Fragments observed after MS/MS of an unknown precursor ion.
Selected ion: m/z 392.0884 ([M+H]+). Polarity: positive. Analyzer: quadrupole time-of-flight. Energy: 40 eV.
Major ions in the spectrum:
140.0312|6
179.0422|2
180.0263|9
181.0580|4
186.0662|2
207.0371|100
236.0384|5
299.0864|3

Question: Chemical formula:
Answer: C18H15F2N3O3S
Question: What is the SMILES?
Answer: C(C)S(=O)(=O)c1ccc(NC(=O)c2cnn(-c3ccc(F)cc3F)c2)cc1
